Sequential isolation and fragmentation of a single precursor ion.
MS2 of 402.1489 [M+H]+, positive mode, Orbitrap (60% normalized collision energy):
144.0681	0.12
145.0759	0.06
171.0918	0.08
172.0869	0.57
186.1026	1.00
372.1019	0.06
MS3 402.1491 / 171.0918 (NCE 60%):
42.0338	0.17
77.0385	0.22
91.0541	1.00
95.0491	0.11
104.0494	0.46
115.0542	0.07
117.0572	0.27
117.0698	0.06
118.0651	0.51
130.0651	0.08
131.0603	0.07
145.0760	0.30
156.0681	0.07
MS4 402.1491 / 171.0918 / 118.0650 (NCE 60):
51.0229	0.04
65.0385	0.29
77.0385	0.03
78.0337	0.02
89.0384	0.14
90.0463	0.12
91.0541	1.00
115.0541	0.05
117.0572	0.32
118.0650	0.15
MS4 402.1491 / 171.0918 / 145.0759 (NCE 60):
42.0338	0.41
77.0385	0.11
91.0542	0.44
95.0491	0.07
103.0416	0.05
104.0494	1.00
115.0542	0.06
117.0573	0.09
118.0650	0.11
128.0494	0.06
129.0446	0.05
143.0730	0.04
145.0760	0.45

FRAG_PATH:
C20H24N3O4S+, minus C9H13NO4S gives C11H11N2+, minus C3H3N gives C8H8N+
C20H24N3O4S+, minus C9H13NO4S gives C11H11N2+, minus C2H2 gives C9H9N2+
Q: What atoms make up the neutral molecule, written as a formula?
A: C20H23N3O4S
Q: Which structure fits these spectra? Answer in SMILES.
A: O=S(=O)(NC(C)c1ccc(-n2ccnc2)cc1)c1cc(OC)c(C)cc1OC
